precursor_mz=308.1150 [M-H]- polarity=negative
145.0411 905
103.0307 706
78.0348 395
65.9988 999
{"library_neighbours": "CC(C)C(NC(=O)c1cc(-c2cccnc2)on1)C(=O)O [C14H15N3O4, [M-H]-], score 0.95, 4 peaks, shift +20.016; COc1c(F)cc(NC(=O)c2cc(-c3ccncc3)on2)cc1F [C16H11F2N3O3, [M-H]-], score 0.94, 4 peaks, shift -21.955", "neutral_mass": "309.1226", "candidate_formulas": "C16H15N5O2 (-1.0 ppm), C9H20F4N3O2P (-2.1 ppm), C10H20ClF4N3O (-2.7 ppm), C13H21F2NO3S (+4.1 ppm), C16H20FNO2S (+7.8 ppm); 28 CHNOPSFCl formulas within 10 ppm", "formula": "C16H15N5O2", "fragments": "145.0411 C8H5N2O-, 103.0307 C6H3N2-, 65.9988 C3NO-", "smiles": "O=C(c1cc(-c2cccnc2)on1)N1CCCC1c1ncc[nH]1", "instrument": "Bruker timsTOF Pro 2", "collision_energy": "60 eV", "ccs": "170.3"}
